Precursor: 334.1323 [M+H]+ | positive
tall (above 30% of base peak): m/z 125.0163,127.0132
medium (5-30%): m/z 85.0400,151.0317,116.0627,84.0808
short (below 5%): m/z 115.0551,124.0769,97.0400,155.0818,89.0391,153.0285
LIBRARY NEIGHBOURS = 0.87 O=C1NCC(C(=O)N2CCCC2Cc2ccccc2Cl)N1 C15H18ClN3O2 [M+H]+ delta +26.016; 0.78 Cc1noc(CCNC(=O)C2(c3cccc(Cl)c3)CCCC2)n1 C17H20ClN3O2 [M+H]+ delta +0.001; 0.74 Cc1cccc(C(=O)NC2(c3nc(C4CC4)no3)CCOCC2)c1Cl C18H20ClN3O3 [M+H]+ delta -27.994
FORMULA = C17H20ClN3O2
DIAGNOSTIC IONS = 125.0163 = chlorobenzyl
SMILES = Cc1noc(C(C)C)c1NC(=O)N1CCC1c1ccc(Cl)cc1
INSTRUMENT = Bruker timsTOF Pro 2
COLLISION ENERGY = 40 eV
CCS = 176.3
